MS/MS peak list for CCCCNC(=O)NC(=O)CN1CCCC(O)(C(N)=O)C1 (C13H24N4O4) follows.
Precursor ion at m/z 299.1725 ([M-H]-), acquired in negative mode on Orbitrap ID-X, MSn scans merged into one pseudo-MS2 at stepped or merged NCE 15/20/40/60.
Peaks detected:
41.0031	5	C2HO-
41.9984	41	CNO-
44.0140	3	CH2NO-
58.0297	65	C2H4NO-
96.0454	32	C5H6NO-
155.0826	31	C7H11N2O2-
182.0934	3	C8H12N3O2-
183.0773	2	C8H11N2O3-
200.1038	100	C8H14N3O3-
299.1720	7	C13H23N4O4-
